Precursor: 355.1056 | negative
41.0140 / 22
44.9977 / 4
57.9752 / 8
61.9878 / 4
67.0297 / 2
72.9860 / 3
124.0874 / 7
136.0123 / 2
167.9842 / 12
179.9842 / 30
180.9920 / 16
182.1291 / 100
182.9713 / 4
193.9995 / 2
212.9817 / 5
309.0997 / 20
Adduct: [M+HCOO]-
Neutral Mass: 310.1075
Formula: C11H17F3N4OS
Fragments: 309.0997 C11H16F3N4OS-, 179.9842 C4HF3N3S-, 167.9842 C3HF3N3S-
Neutral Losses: CH2O2 (formic acid from the adduct) to 309.0997
Smiles: CC1(C)CN(CCNc2nc(C(F)(F)F)ns2)CCO1
Instrument: Orbitrap ID-X
Collision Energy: 60% (normalized)
